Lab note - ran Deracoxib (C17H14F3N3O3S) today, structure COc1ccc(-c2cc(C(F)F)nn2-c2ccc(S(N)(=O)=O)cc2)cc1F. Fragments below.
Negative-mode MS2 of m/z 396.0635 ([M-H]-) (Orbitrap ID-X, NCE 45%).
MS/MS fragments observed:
# medium (5–30 %)
84.9903 136.0201 226.0351 266.0722 297.0702 312.0939 316.0687
# tall (> 30 %)
277.0641 302.0656 317.0765 332.1000 396.0610
